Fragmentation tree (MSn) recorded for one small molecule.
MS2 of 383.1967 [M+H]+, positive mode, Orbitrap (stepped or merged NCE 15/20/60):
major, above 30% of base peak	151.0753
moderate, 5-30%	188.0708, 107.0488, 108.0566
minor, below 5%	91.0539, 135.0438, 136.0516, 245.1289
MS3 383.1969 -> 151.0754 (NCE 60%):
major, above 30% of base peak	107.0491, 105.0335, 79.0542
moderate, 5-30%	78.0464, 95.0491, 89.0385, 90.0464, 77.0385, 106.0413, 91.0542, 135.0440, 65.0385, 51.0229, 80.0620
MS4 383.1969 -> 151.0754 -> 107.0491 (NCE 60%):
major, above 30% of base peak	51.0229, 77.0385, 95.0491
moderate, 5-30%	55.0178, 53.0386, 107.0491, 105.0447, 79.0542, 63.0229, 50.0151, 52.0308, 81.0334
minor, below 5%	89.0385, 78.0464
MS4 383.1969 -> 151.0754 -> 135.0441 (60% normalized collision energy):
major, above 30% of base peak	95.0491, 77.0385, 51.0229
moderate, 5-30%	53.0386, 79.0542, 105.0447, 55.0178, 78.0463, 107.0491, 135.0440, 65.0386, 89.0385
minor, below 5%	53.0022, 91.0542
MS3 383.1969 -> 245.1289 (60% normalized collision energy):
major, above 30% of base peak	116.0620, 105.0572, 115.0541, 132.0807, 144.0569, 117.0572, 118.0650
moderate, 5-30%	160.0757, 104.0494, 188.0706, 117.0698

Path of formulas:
C22H27N2O4+ -(C13H16N2O2)-> C9H11O2+ -(C2H4O)-> C7H7O+
C22H27N2O4+ -(C13H16N2O2)-> C9H11O2+ -(CH4)-> C8H7O2+
C22H27N2O4+ -(C8H10O2)-> C14H17N2O2+
formula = C22H26N2O4
smiles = c1cc2c(cc1C(=O)N(CC)Cc1ccc(OC)c(OC)c1)CCCC(=O)N2
name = N-[(3,4-dimethoxyphenyl)methyl]-N-ethyl-2-oxo-2,3,4,5-tetrahydro-1H-1-benzazepine-7-carboxamide
